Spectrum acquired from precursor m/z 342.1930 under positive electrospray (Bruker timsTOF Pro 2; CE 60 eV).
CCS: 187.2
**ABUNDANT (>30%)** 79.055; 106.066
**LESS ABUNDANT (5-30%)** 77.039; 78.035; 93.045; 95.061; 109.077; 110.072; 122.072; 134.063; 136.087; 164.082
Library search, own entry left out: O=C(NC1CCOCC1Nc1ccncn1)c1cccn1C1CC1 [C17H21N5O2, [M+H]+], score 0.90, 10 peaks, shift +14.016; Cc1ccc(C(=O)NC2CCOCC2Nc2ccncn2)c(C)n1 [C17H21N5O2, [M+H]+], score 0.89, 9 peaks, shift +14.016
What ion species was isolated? [M+H]+
Write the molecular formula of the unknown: C18H23N5O2
Peak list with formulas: 136.087 C7H10N3+, 122.072 C6H8N3+, 110.072 C5H8N3+, 109.077 C6H9N2+, 106.066 C7H8N+, 95.061 C5H7N2+, 78.035 C5H4N+, 77.039 C6H5+
Any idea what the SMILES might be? O1CCC(NC(=O)c2cccn2C2CC2)C(Nc2ccnc(C)n2)C1
Name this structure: 1-cyclopropyl-N-[(3S,4S)-3-[(2-methylpyrimidin-4-yl)amino]oxan-4-yl]-1H-pyrrole-2-carboxamide
